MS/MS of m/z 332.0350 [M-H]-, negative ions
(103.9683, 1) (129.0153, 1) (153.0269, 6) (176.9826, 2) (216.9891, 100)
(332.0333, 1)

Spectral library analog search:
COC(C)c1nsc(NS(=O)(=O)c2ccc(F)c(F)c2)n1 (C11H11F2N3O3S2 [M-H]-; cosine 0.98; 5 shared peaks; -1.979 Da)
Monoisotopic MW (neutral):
333.0417
Molecular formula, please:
C12H13F2N3O2S2
Precursor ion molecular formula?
C12H12F2N3O2S2-
Which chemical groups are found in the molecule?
sulfonamide, benzene ring, aryl fluoride
What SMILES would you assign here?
CC(C)(C)c1nsc(NS(=O)(=O)c2ccc(F)c(F)c2)n1
Which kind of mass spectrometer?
Bruker timsTOF Pro 2
Collision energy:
40 eV
Collision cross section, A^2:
169.3
